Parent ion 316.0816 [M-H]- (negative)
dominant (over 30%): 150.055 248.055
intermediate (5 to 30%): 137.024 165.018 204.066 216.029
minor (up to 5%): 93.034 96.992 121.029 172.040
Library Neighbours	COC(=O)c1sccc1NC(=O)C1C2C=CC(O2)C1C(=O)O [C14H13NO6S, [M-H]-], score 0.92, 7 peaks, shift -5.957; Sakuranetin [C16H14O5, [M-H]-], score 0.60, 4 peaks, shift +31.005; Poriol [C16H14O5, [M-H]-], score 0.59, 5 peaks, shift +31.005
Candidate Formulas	C15H10F3N5 (+0.1 ppm), C8H18F2N5O2PS (+0.6 ppm), C11H24ClNO3S2 (+0.8 ppm), C9H12FN7O5 (+1.5 ppm), C16H15NO6 (-3.3 ppm); 27 CHNOPSFCl formulas within 5 ppm
Formula	C16H15NO6
Precursor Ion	C16H14NO6-
Fragments	248.055 C12H10NO5-, 204.066 C11H10NO3-, 150.055 C8H8NO2-
Smiles	COC(=O)c1ccccc1NC(=O)C1C2C=CC(O2)C1C(=O)O
Name	3-{[2-(methoxycarbonyl)anilino]carbonyl}-7-oxabicyclo[2.2.1]hept-5-ene-2-carboxylic acid
Instrument	Orbitrap ID-X
Collision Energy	NCE 20
